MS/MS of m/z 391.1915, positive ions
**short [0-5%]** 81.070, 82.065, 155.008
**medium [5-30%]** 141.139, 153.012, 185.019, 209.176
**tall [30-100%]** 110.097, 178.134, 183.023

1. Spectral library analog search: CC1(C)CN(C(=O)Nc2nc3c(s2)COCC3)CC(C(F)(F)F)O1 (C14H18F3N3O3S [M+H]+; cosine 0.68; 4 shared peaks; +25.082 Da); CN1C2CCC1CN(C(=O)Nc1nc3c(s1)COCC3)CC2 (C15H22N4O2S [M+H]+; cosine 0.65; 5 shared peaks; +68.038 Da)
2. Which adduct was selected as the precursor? [M+H]+
3. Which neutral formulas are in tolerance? C18H26N6O2S (+1.1 ppm), C10H30N8O4S2 (+2.8 ppm), C19H28F2O6 (-3.0 ppm), C16H32ClFO7 (+5.5 ppm); 99 CHNOPSFCl formulas within 10 ppm
4. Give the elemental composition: C18H26N6O2S
5. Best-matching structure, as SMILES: s1c(NC(=O)N(C)C2CCN(CCn3cccn3)CC2)nc2c1COCC2
6. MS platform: Bruker timsTOF Pro 2
7. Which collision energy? 40 eV
8. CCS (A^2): 194.1
